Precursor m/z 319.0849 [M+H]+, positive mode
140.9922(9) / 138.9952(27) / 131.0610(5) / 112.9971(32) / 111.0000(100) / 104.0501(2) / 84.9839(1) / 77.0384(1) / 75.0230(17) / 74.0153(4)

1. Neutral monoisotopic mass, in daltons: 318.0771
2. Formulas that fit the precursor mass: C13H18O7S (+0.9 ppm), C16H15ClN2O3 (+1.6 ppm), C10H15F4N2O3P (+6.2 ppm), C13H15FO8 (+7.9 ppm); 75 CHNOPSFCl formulas within 10 ppm
3. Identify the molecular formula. C16H15ClN2O3
4. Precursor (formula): C16H16ClN2O3+
5. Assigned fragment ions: 138.9952 C7H4ClO+, 131.0610 C8H7N2+, 111.0000 C6H4Cl+, 75.0230 C6H3+, 74.0153 C6H2+
6. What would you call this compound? 4-chloro-N-[2-(2-methoxyacetamido)phenyl]benzamide
7. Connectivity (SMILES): COCC(=O)Nc1ccccc1NC(=O)c1ccc(Cl)cc1
8. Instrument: Bruker timsTOF Pro 2
9. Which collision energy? 60 eV
10. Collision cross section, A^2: 172.8
